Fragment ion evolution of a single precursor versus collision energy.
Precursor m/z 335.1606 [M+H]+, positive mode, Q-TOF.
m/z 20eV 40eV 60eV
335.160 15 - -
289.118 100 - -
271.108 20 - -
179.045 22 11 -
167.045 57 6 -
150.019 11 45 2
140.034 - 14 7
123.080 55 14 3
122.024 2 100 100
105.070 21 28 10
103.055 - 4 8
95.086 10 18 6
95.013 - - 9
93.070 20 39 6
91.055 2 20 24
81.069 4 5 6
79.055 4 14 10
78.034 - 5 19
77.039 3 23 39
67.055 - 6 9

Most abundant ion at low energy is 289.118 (C15H17N2O4+); at high energy it is 122.024 (C6H4NO2+).
{"fragments": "289.118 C15H17N2O4+, 271.108 C15H15N2O3+, 179.045 C8H7N2O3+, 167.045 C7H7N2O3+, 150.019 C7H4NO3+, 123.080 C8H11O+, 122.024 C6H4NO2+, 105.070 C8H9+", "formula": "C17H22N2O5", "smiles": "CCOC1CC(NC(=O)c2ccc(C(=O)O)cn2)C12CCOCC2"}
